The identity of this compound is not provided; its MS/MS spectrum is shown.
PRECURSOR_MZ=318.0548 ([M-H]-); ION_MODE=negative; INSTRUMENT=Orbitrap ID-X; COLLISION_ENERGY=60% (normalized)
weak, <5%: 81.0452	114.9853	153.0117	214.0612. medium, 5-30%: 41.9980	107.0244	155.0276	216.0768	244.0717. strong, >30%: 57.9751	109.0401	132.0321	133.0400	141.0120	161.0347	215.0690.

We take [M-H]-, so the intact neutral weighs 318.0548 + 1.0073 = 319.0621 Da.
Tolerance 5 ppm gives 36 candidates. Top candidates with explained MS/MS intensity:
C9H14ClN7O2S +0.8 ppm, 100%
C12H15F2N3OS2 -1.2 ppm, 73%
C14H13N3O4S -1.9 ppm, 100%
Fragment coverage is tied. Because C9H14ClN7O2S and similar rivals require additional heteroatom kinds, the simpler C14H13N3O4S is chosen (-1.9 ppm; RDBE 10).
Peak-by-peak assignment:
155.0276 C6H7N2OS-, loss of C8H5NO3
141.0120 C5H5N2OS-, loss of C9H7NO3
109.0401 C5H5N2O-, loss of C9H7NO3S
107.0244 C5H3N2O-, loss of C9H9NO3S
57.9751 CNS-, loss of C13H12N2O4
Identified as N-(1,3-benzodioxol-5-yl)-2-[(4-hydroxy-6-methyl-2-pyrimidinyl)sulfanyl]acetamide (C14H13N3O4S); SMILES: Cc1cc(=O)nc(SCC(=O)Nc2ccc3c(c2)OCO3)[nH]1
